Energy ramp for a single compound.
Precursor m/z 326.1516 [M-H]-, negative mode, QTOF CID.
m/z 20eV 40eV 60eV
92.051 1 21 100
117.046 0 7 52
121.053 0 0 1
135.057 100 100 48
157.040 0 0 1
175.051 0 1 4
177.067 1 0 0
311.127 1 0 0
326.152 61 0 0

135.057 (C7H7N2O-) is most intense at low collision energy but is overtaken by 92.051 (C6H6N-) at high collision energy.
Assigned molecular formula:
C18H21N3O3
SMILES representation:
COc1ccc(C)cc1NCCC(=O)Nc1ccc(C(N)=O)cc1
